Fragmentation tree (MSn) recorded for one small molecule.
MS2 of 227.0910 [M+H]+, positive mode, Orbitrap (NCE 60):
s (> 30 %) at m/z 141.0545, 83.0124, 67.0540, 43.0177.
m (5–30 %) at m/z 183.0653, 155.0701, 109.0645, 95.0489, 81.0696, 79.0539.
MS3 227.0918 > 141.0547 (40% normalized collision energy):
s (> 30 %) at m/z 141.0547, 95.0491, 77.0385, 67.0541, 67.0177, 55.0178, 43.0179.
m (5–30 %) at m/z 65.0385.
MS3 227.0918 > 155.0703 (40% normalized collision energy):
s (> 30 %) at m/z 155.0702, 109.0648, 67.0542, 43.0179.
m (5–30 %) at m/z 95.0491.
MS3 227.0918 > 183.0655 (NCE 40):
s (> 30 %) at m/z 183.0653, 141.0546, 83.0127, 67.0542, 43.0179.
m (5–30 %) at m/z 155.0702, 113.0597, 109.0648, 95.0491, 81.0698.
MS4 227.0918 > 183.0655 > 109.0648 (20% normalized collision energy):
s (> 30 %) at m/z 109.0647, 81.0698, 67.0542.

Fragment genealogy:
C11H15O5+ -(C4H6O2)-> C7H9O3+
C11H15O5+ -(C3H4O2)-> C8H11O3+
C11H15O5+ -(C2H4O)-> C9H11O4+ -(C2H2O3)-> C7H9O+
{"formula": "C11H14O5", "smiles": "Cc1c(O)c2c(oc1=O)C(C)(O)C(C)OC2"}
